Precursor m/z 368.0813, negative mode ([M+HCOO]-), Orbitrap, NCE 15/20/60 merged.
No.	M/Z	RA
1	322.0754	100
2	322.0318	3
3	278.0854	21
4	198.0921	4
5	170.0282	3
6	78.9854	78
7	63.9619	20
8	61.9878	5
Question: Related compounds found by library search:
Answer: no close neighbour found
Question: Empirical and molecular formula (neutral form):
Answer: C15H17NO5S
Question: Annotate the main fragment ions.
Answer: 322.0754 C15H16NO5S-, 278.0854 C14H16NO3S-, 198.0921 C13H12NO-, 170.0282 C7H8NO2S-, 78.9854 CH3O2S-, 63.9619 O2S-
Question: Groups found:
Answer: carboxylic acid; amide; sulfone; benzene ring
Question: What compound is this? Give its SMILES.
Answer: CS(=O)(=O)c1cc(NC(=O)CC2C=CCC2)cc(C(=O)O)c1
